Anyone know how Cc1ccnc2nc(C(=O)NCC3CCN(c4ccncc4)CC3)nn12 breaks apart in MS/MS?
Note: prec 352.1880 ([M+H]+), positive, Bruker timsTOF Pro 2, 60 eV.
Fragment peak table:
[218.129,1.00] C12H16N3O+,[107.061,0.16] C6H7N2+,[108.069,0.14] C6H8N2+,[161.108,0.13] C10H13N2+,[120.069,0.11] C7H8N2+
[133.077,0.10] C8H9N2+,[175.123,0.07] C11H15N2+,[147.092,0.07] C9H11N2+,[80.050,0.04] C5H6N+,[79.042,0.04] C5H5N+
[121.077,0.04] C7H9N2+
